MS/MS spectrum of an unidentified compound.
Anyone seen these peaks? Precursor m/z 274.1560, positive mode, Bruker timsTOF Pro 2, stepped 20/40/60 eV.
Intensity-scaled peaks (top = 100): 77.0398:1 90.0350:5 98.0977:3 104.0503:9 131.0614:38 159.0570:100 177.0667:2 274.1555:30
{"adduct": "[M+H]+", "neutral_mass": "273.1477", "precursor_ion": "C15H20N3O2+", "fragments": "159.0570 C9H7N2O+; 131.0614 C8H7N2+; 104.0503 C7H6N+", "formula": "C15H19N3O2", "groups": "amide; alcohol; benzene ring; piperidine; imidazole", "smiles": "Cc1nc2c(C(=O)N3CCC(CO)CC3)cccc2[nH]1"}
